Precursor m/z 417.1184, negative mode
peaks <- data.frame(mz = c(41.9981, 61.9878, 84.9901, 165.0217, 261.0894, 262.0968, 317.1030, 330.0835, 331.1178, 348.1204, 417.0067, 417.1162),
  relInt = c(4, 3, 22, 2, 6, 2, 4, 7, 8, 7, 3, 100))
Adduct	[M-H]-
Candidate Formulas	C20H17F3N4O3 (+1.0 ppm), C22H23FO5S (+1.6 ppm), C22H26O4S2 (-3.8 ppm); 111 CHNOPSFCl formulas within 5 ppm
Formula	C20H17F3N4O3
Smiles	O=C(NCCO)c1cccc(-c2cc(Nc3ccc(OC(F)(F)F)cc3)ncn2)c1
Name	GNF-5
Instrument	Orbitrap ID-X
Collision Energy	NCE 20/45/60 merged
